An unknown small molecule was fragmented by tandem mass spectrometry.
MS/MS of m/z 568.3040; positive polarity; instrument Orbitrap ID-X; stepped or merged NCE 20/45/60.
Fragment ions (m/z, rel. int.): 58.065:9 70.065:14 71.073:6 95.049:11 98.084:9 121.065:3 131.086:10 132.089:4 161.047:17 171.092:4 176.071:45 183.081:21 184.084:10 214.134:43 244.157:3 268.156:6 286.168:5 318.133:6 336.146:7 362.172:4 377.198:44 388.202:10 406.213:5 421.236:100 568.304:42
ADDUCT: [M+H]+
FORMULA: C32H37N7O3
NAME: HG-9-91-01
SMILES: C1CN(c2ccc(Nc3cc(N(C(=O)Nc4c(C)cccc4C)c4ccc(OC)cc4OC)ncn3)cc2)CCN1C
